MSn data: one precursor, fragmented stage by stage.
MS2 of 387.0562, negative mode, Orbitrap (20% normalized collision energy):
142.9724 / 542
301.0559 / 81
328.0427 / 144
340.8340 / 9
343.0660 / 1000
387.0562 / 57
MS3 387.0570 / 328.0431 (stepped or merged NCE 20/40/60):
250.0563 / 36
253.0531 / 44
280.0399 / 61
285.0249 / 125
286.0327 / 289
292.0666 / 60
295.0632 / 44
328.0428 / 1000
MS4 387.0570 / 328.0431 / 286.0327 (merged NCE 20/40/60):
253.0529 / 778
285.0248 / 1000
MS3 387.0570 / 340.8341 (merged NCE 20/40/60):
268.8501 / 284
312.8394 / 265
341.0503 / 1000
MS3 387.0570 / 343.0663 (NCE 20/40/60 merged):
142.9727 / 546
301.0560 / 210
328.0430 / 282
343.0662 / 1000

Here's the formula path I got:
C19H16ClN2O3S-, minus C2H3O2 gives C17H13ClN2OS-, minus C2H2O gives C15H11ClN2S-
C19H16ClN2O3S-, minus CO2 gives C18H16ClN2OS-
1. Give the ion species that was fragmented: [M-H]-
2. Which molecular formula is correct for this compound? C19H17ClN2O3S
3. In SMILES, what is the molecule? CC(=O)Nc1cccc2c1c(Sc1ccc(Cl)cc1)c(C)n2CC(=O)O
